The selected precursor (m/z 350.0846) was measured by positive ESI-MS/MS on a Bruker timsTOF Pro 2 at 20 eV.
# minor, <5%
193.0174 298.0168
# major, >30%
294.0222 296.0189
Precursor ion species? [M+H]+. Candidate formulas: C10H19ClF2N3O4P (+1.0 ppm), C15H16ClN5OS (+2.6 ppm), C11H15F4NO7 (-3.3 ppm), C17H13F2NO5 (+3.3 ppm); 99 CHNOPSFCl formulas within 10 ppm. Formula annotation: C15H16ClN5OS. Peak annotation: 294.0222 C11H9ClN5OS+. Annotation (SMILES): CC(C)(C)n1cnnc1SCc1nnc(-c2cccc(Cl)c2)o1.
